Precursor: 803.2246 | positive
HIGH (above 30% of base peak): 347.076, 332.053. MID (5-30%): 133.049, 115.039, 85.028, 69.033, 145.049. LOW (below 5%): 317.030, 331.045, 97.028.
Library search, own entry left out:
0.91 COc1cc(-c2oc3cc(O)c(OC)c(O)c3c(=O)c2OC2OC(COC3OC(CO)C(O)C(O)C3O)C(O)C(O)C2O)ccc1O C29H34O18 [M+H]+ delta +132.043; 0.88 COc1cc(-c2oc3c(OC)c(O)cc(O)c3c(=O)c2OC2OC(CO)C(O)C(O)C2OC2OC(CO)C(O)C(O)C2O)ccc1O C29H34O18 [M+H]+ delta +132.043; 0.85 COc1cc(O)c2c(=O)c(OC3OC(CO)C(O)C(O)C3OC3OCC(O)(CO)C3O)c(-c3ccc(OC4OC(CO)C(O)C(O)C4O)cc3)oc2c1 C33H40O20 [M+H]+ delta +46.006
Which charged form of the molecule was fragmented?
[M+H]+
Provide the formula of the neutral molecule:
C34H42O22
Structural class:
Flavonoid glycosides
State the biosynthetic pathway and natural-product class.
Shikimates and Phenylpropanoids / Flavonoids
Best-matching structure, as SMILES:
O(CC1OC(Oc2c(-c3ccc(O)c(OC)c3)oc3cc(O)c(OC)c(O)c3c2=O)C(OC2OCC(O)(CO)C2O)C(O)C1O)C1OC(CO)C(O)C(O)C1O
Compound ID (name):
3-O-[b-D-Apiofuranosyl-(1-2)-[b-D-glucopyranosyl-(
MS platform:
Orbitrap ID-X, MSn scans merged into one pseudo-MS2
Which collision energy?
stepped or merged NCE 15/20/40/60
